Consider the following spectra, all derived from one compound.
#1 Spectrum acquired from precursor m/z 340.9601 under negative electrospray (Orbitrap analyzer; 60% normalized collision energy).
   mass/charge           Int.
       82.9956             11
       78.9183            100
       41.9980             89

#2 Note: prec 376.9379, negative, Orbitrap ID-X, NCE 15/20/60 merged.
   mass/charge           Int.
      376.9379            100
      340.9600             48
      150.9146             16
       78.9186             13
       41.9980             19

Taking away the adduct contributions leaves 341.9674 from 340.9601 as [M-H]-, 341.9685 from 376.9379 as [M+Cl]-.
1. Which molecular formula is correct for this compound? C12H11BrN2O3S
2. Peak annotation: from the [M+Cl]- precursor, 340.9600 C12H10BrN2O3S-; 78.9186 Br-; 41.9980 CNO-
3. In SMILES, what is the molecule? O=C(NCCNC(=O)c1cccs1)c1ccc(Br)o1
